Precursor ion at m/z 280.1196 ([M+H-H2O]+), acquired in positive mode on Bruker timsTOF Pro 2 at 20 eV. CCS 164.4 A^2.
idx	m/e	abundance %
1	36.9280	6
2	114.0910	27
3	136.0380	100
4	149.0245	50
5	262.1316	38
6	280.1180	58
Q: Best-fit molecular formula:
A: C15H15N5O2
Q: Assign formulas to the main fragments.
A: 136.0380 C5H4N4O+
Q: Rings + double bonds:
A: 11
Q: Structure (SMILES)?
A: O=c1[nH]c(NC2(CO)CC2)nc2c1cnn2-c1ccccc1
